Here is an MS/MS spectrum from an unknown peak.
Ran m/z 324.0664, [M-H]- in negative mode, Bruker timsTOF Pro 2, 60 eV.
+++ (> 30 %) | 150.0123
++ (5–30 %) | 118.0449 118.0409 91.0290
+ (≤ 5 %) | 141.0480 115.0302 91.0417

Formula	C16H12ClN5O
Smiles	O=C(NCc1nnc2ccccn12)c1[nH]c2ccccc2c1Cl
